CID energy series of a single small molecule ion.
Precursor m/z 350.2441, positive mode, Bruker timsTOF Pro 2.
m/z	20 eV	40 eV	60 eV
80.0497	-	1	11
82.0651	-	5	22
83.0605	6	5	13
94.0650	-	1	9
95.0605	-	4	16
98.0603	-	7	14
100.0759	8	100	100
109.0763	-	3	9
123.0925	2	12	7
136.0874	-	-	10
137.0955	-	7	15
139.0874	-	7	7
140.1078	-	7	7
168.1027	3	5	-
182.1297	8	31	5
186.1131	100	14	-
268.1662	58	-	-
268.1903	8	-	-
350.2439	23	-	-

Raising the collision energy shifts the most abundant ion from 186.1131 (C9H16NO3+) to 100.0759 (C5H10NO+).
Q: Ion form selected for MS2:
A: [M+H]+
Q: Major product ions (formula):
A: 268.1662 C13H22N3O3+; 186.1131 C9H16NO3+; 182.1297 C9H16N3O+; 137.0955 C9H13O+; 123.0925 C7H11N2+; 100.0759 C5H10NO+; 98.0603 C5H8NO+; 95.0605 C5H7N2+
Q: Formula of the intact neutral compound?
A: C19H31N3O3
Q: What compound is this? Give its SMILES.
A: CCC(OC1CCCCC1)C(=O)N1CCOC(C)(c2cnn(C)c2)C1
Q: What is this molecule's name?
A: 2-(cyclohexyloxy)-1-[2-methyl-2-(1-methyl-1H-pyrazol-4-yl)morpholin-4-yl]butan-1-one
